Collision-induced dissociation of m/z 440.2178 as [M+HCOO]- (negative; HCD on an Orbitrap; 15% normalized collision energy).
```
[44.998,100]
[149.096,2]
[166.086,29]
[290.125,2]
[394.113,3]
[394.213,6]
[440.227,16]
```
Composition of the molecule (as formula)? C23H29N3O3
Key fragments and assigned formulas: 394.213 C23H28N3O3-, 166.086 C9H12NO2-
Groups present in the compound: amide; lactam; benzene ring
Report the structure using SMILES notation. C1C(=O)N(c2ccc3c(c2)CCN3C(=O)C2CCC2)CC1C(=O)NC1CCCC1
